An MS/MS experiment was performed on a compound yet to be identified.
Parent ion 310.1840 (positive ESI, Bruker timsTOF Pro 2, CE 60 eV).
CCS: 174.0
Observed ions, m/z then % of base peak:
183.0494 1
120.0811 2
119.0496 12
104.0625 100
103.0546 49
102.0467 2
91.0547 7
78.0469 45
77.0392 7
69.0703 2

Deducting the [M+H]+ adduct from the precursor gives 310.1840 - 1.0073 = 309.1767 Da.
Elemental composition C17H27NO2S (+1.5 ppm, RDBE 5), picked from 16 formulas within 10 ppm.
My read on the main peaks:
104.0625 C8H8+, loss of C9H20NO2S
103.0546 C8H7+, loss of C9H21NO2S
91.0547 C7H7+, loss of C10H21NO2S; benzyl/tropylium
78.0469 C6H6+, loss of C11H22NO2S
77.0392 C6H5+, loss of C11H23NO2S; phenyl
The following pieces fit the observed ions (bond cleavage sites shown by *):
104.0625 *Cc1cccc(C*)c1
103.0546 *Cc1cccc(C*)c1
78.0469 *c1cccc(*)c1
77.0392 *c1cccc(*)c1
Compound: CCCC(NCc1cccc(CS(C)(=O)=O)c1)C1CCC1; Formula: C17H27NO2S
